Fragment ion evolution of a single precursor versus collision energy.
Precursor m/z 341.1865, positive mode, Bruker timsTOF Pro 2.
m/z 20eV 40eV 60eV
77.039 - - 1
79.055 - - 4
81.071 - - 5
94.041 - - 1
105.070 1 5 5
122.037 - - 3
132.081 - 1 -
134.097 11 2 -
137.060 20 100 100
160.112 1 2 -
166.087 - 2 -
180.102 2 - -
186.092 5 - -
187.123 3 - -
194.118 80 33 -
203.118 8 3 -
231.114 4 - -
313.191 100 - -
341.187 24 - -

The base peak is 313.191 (C19H25N2O2+) when the collision energy is low and 137.060 (C8H9O2+) when it is high.
ADDUCT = [M+H]+
FORMULA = C20H24N2O3
SMILES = CCc1oc(C(=O)N2CCCNC(=O)C2Cc2ccccc2)cc1C
